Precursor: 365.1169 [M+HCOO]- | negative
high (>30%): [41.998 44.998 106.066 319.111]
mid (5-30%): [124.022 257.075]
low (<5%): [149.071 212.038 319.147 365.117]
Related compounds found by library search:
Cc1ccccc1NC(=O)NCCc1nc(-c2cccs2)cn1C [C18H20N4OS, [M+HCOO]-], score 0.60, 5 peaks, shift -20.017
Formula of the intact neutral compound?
C16H20N2O3S
Formula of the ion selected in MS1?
C17H21N2O5S-
Annotated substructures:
alcohol; urea; benzene ring; thiophene
Compound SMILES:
Cc1ccccc1NC(=O)NCC(OCCO)c1cccs1
Instrument:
Orbitrap ID-X
Energy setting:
merged NCE 15/20/60
